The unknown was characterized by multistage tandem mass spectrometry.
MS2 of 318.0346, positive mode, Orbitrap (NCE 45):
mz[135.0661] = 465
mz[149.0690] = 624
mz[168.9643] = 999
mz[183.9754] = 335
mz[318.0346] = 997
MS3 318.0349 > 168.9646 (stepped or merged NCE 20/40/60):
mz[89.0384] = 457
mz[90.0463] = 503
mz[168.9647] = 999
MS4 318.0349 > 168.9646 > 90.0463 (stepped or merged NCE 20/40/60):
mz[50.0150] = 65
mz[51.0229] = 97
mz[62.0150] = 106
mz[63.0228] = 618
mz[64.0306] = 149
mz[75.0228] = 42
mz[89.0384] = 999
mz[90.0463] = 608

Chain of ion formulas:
C13H13BrN5+ -(C6H7N5)-> C7H6Br+ -(Br)-> C7H6+
{"adduct": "[M+H]+", "formula": "C13H12BrN5", "name": "N-[(4-bromophenyl)methyl]-3-methyl-[1,2,4]triazolo[4,3-b]pyridazin-6-amine", "smiles": "Cc1nnc2ccc(NCc3ccc(Br)cc3)nn12"}
